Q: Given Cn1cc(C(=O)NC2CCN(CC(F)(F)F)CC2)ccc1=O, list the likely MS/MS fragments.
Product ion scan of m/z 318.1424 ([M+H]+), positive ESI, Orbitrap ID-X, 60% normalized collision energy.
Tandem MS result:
136.0392 999 C7H6NO2+
95.0125 186
108.0442 161 C6H6NO+
80.0492 63 C5H6N+
153.0659 53 C7H9N2O2+
68.0492 48 C4H6N+
42.0337 25 C2H4N+
112.0367 24 C3H5F3N+
164.0682 22 C7H9F3N+
109.0282 20
